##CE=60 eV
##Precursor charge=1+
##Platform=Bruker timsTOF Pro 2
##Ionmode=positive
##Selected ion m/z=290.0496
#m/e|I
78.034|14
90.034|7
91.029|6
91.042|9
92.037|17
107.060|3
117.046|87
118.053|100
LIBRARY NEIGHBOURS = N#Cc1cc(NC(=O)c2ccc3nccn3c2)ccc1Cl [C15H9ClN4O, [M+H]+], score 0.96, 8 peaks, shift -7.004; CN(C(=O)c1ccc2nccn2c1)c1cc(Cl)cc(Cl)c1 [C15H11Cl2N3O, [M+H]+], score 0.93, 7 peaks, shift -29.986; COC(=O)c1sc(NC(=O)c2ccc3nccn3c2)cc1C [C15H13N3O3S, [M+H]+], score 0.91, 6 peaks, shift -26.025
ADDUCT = [M+H]+
FORMULA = C14H9ClFN3O
SMILES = O=C(Nc1cc(Cl)ccc1F)c1ccc2nccn2c1
